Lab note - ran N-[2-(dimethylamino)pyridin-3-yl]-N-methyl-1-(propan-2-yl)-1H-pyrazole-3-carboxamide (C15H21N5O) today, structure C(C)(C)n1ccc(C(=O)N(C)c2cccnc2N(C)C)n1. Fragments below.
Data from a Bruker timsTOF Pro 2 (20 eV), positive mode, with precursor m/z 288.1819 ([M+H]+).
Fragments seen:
mz,intensity,formula
137.0719,100,C7H9N2O+
288.1822,69,C15H22N5O+
243.1249,12,C13H15N4O+
95.0245,9,C4H3N2O+
150.1034,6,C8H12N3+
Collision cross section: 168.4
